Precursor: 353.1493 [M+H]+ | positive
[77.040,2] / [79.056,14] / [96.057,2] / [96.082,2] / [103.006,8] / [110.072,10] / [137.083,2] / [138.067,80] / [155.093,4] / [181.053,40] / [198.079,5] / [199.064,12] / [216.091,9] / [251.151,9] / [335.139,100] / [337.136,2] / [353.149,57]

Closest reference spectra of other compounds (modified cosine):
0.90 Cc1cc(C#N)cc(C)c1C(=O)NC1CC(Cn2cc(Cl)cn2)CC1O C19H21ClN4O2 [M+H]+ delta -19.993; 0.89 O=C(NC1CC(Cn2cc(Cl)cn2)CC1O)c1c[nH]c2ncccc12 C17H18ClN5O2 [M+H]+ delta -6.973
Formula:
C15H21ClN6O2
What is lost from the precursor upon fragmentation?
H2O (water) to 335.139
Determine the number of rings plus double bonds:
8
Structure, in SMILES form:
Cn1ncc(CCC(=O)NC2CC(Cn3cc(Cl)cn3)CC2O)n1
Instrument:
Bruker timsTOF Pro 2
Which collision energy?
20 eV
CCS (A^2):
183.2
